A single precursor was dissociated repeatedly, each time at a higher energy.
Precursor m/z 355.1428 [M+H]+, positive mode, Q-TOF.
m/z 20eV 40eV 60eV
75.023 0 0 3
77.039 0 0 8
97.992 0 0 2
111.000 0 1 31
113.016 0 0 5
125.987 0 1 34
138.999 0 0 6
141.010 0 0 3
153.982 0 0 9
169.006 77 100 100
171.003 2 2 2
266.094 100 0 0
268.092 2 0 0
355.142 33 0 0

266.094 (C14H17ClNO2+) is most intense at low collision energy but is overtaken by 169.006 (C8H6ClO2+) at high collision energy.
formula: C17H23ClN2O4
smiles: COc1cc(Cl)ccc1C(=O)N1CCCC(N(C)CC(=O)O)CC1
